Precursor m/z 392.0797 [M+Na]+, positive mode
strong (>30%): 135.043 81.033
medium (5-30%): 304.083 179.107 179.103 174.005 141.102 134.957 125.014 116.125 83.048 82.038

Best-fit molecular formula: C17H15N5O3S. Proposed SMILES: c1(Cn2cnnc2SCc2noc(-c3ccc(OC)cc3)n2)ccco1. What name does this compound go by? 3-[({4-[(furan-2-yl)methyl]-4H-1,2,4-triazol-3-yl}sulfanyl)methyl]-5-(4-methoxyphenyl)-1,2,4-oxadiazole. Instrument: Bruker timsTOF Pro 2. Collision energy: 40 eV. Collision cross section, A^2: 197.3.
